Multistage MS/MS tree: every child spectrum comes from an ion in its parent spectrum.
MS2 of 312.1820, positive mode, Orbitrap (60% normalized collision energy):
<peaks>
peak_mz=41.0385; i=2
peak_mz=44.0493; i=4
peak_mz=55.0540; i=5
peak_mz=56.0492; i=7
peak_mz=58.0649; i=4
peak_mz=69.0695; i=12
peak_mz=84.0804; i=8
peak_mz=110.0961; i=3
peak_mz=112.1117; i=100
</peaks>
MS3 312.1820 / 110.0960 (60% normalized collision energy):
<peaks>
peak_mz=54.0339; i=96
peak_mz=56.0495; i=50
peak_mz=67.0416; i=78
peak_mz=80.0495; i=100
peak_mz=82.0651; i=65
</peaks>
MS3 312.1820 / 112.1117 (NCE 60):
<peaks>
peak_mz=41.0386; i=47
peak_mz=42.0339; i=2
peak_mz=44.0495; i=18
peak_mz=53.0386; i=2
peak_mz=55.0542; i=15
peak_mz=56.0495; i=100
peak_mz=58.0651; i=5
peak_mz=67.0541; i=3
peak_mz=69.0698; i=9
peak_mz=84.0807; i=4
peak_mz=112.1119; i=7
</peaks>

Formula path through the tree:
C17H22N5O+, minus C10H10N4O gives C7H12N+
C17H22N5O+, minus C10H8N4O gives C7H14N+
Precursor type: [M+H]+. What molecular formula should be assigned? C17H21N5O. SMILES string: Cc1nc(-c2nn(CCN3CCCCC3)c3ccccc23)no1. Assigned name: 3-(5-METHYL-1,2,4-OXADIAZOL-3-YL)-1-[2-(PIPERIDIN-1-YL)ETHYL]-1H-INDAZOLE.
